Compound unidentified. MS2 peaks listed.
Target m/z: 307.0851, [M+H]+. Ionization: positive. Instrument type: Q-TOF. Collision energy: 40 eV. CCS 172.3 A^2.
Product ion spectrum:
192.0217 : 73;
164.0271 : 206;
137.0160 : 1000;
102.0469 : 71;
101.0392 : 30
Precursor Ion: C15H16ClN2O3+
Fragments: 192.0217 C10H7ClNO+, 164.0271 C9H7ClN+
Formula: C15H15ClN2O3
Smiles: O=C(O)C1CCCN1Cc1coc(-c2cccc(Cl)c2)n1
